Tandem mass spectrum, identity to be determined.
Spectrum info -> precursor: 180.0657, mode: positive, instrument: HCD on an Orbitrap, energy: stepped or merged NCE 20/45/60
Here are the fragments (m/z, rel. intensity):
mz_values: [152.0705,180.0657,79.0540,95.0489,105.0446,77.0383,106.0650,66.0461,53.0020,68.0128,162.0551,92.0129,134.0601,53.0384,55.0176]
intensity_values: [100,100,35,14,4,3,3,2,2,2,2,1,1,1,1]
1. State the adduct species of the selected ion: [M+H]+
2. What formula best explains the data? C9H9NO3
3. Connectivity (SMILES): O=C(O)c1cc2c(cn1)OCCC2
